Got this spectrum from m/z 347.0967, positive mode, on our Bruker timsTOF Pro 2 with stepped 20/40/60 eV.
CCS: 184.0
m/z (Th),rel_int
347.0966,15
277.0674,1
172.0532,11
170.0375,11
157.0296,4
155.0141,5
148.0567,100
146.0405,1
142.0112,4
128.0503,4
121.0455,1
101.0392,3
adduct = [M+H]+
neutral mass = 346.0884
formula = C18H16ClFN2O2
fragments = 157.0296 C10H5O2+, 148.0567 C9H7FN+
smiles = COc1ccc(N(C)C(=O)Cc2c[nH]c3cc(F)ccc23)cc1Cl
name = N-(3-chloro-4-methoxyphenyl)-2-(6-fluoro-1H-indol-3-yl)-N-methylacetamide
